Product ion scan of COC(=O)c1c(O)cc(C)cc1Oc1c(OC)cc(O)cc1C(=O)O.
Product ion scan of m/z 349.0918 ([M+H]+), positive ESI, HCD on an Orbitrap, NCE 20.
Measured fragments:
{"msms": [[258.052, 21, "C14H10O5+"], [273.076, 100, "C15H13O5+"], [289.000, 5], [317.066, 6, "C16H13O7+"]]}
